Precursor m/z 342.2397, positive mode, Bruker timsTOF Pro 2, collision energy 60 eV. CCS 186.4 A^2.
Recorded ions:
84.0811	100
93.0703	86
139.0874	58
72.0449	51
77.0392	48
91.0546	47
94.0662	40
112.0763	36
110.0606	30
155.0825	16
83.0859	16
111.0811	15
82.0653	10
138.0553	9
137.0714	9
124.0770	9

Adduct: [M+H]+. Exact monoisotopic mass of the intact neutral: 341.2315. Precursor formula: C17H32N3O4+. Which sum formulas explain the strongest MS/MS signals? 139.0874 C7H11N2O+, 112.0763 C6H10NO+, 94.0662 C6H8N+, 93.0703 C7H9+, 91.0546 C7H7+, 84.0811 C5H10N+, 77.0392 C6H5+, 72.0449 C3H6NO+. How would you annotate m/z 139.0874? C7H11N2O+. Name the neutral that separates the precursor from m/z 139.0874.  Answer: C10H21NO3. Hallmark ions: 84.0811 = tetrahydropyridinium (piperidine type). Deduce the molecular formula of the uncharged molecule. C17H31N3O4. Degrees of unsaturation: 4. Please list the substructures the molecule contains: ester, amide, methoxy, urea, piperidine. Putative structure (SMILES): O(C)C(=O)C(CNC(=O)C1CCCN(C(=O)N(C)C)C1)CC(C)C. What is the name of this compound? methyl 2-({[1-(dimethylcarbamoyl)piperidin-3-yl]formamido}methyl)-4-methylpentanoate.
